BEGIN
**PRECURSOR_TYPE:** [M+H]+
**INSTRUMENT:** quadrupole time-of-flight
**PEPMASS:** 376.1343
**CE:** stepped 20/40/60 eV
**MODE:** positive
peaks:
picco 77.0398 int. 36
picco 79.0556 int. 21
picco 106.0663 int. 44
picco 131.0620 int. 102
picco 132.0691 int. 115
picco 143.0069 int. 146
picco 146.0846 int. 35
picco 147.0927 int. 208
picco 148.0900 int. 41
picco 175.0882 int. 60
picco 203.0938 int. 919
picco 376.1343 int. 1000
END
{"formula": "C18H19ClFN5O", "smiles": "Cc1nn(C)c(C)c1-c1cc(C(=O)N(C)Cc2ccc(F)cc2Cl)[nH]n1"}
